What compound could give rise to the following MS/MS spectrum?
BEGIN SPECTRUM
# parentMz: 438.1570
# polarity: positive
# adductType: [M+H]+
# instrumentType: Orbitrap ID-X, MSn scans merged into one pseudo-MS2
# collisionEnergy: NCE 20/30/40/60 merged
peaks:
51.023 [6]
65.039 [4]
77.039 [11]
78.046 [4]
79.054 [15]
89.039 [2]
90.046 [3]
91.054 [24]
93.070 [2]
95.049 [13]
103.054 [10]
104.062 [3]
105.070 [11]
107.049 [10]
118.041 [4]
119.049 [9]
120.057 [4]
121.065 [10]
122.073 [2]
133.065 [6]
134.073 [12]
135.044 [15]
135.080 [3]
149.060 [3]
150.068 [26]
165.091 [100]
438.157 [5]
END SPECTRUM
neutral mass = 437.1499
diagnostic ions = 121.065 = methoxybenzyl; 107.049 = hydroxybenzyl; 91.054 = benzyl/tropylium; 77.039 = phenyl
formula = C22H20FN5O4
rdbe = 15
groups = methoxy, benzene ring, pyrimidine, aryl fluoride
smiles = c1ccc(-n2c(=O)[nH]c3nc(NCCc4ccc(OC)c(OC)c4)ncc3c2=O)cc1F
